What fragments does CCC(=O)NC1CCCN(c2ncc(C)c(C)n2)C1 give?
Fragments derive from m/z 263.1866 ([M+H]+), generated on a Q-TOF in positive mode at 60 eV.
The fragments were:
• 190.134 (int. 11) C11H16N3+
• 174.103 (int. 14) C10H12N3+
• 162.103 (int. 100) C9H12N3+
• 161.095 (int. 14)
• 160.088 (int. 10) C9H10N3+
• 148.088 (int. 32) C8H10N3+
• 147.081 (int. 11)
• 136.088 (int. 54) C7H10N3+
• 135.093 (int. 9) C8H11N2+
• 124.088 (int. 15) C6H10N3+
• 109.077 (int. 12) C6H9N2+
• 107.061 (int. 92) C6H7N2+
• 94.066 (int. 16) C6H8N+
• 84.082 (int. 13) C5H10N+
• 80.050 (int. 49) C5H6N+
